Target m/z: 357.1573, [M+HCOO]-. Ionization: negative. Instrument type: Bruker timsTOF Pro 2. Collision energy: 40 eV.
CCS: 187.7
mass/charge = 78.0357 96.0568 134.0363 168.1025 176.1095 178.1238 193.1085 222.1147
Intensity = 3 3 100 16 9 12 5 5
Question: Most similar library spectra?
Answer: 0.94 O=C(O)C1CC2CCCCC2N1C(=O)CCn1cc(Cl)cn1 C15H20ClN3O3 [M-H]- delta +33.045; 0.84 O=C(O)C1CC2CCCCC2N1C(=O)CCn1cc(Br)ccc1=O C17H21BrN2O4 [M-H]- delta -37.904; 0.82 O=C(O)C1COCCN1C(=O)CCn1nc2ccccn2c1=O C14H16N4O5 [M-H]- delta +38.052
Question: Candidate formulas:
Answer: C17H20N4O2 (+1.5 ppm), C14H24ClF3N2 (+3.5 ppm), C14H26F2O3S (+6.5 ppm); 30 CHNOPSFCl formulas within 10 ppm
Question: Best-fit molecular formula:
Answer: C17H20N4O2
Question: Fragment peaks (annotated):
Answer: 193.1085 C9H13N4O-, 178.1238 C11H16NO-, 176.1095 C11H14NO-, 134.0363 C6H4N3O-, 78.0357 C5H4N-
Question: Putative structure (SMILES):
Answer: c1c(C)n[nH]c1NC(=O)C1CCCN1C(=O)Cc1ccccc1
